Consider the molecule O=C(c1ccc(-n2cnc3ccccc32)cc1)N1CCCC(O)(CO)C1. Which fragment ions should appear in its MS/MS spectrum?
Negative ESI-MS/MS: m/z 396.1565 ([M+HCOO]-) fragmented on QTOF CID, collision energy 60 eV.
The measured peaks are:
71.014;4 [C3H3O2-] 117.046;86 [C7H5N2-] 165.106;5 193.077;100 [C13H9N2-] 207.090;6 [C11H13NO3-] 219.090;15 248.079;6 284.083;11 [C18H10N3O-] 297.103;12 [C20H13N2O-] 300.113;7 [C19H14N3O-] 314.123;5 315.161;7
CCS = 194.3
